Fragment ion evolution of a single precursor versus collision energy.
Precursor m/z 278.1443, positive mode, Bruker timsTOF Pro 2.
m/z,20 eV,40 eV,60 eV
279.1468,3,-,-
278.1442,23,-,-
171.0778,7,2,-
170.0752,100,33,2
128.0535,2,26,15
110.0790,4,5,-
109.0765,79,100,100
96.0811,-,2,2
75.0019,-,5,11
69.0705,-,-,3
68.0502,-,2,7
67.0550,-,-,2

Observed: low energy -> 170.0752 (C7H12N3S+) base peak; high energy -> 109.0765 (C6H9N2+) base peak.
Q: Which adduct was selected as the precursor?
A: [M+H]+
Q: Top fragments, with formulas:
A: 170.0752 C7H12N3S+, 109.0765 C6H9N2+
Q: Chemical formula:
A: C13H19N5S
Q: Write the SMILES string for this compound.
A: Cc1nc(CNc2nc(C3CCCC3)ns2)[nH]c1C
